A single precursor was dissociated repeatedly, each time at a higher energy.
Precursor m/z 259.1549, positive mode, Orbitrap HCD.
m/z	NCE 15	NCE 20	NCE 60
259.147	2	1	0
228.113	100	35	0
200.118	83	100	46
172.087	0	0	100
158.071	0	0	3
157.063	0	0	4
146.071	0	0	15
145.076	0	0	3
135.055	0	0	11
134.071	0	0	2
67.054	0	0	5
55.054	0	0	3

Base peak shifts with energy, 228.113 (C13H14N3O+) first, then 172.087 (C10H10N3+) at the top of the ramp.
Adduct	[M+H]+
Formula	C14H18N4O
Smiles	CNC(=O)C1CCCCN1c1ccc(C#N)c(C)n1
